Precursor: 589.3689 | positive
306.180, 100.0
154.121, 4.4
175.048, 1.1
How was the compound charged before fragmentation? [2M+Na]+. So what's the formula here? C14H25N3O3. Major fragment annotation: 154.121 C7H17NNaO+. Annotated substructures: alcohol, urea. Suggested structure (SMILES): n1c(CNC(=O)NC(CCO)C(C)(C)C)oc(C)c1C. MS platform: Bruker timsTOF Pro 2. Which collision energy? stepped 20/40/60 eV. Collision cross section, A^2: 242.1.
